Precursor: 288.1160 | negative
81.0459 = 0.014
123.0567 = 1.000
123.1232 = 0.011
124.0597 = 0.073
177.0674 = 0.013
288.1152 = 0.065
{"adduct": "[M-H]-", "formula": "C15H16FN3O2", "fragments": "123.0567 C6H7N2O-", "smiles": "Cc1ncn(CCC(=O)Nc2cccc(F)c2)c(=O)c1C", "instrument": "Bruker timsTOF Pro 2", "collision_energy": "20/40/60 eV combined", "ccs": "170.6"}
